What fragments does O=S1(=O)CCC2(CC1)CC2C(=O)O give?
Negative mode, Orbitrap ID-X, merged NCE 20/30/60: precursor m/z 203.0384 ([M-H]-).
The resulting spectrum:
m/z (Th) | RA | assignment
----- | ----- | -----
63.962 | 100 | O2S-
64.970 | 23 | HO2S-
78.985 | 6 | CH3O2S-
95.086 | 4 | C7H11-
137.060 | 2 | C8H9O2-
139.076 | 42 | C8H11O2-
159.048 | 5 | C7H11O2S-
203.037 | 97 | C8H11O4S-
